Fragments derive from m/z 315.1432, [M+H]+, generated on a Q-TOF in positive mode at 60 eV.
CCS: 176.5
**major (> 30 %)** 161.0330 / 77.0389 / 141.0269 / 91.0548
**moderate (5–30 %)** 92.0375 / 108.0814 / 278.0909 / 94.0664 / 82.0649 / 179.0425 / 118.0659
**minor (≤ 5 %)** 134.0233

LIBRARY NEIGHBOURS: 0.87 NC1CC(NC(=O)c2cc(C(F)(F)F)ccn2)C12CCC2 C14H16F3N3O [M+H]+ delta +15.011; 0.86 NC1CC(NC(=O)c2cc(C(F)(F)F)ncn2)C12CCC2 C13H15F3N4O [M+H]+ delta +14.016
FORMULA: C14H17F3N4O
FRAGMENTS: 161.0330 C6H4F3N2+, 82.0649 C5H8N+, 77.0389 C6H5+
GROUPS: amide, primary amine, pyrimidine, trifluoromethyl
SMILES: Cc1cc(C(F)(F)F)nc(C(=O)NC2CC(N)C23CCC3)n1
